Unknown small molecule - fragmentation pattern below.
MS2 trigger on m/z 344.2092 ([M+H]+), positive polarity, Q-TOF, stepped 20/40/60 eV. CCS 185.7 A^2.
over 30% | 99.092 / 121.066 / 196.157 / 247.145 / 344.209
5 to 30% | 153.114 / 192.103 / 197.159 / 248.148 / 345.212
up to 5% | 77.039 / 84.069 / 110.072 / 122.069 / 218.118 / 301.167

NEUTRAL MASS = 343.2008
FRAGMENTS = 247.145 C14H19N2O2+; 196.157 C9H18N5+; 121.066 C8H9O+
DIAGNOSTIC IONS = 121.066 = methoxybenzyl; 77.039 = phenyl
FORMULA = C18H25N5O2
RDBE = 9
SMILES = CCc1nc(CN2CCN(C(=O)Cc3ccc(OC)cc3)CC2)n[nH]1
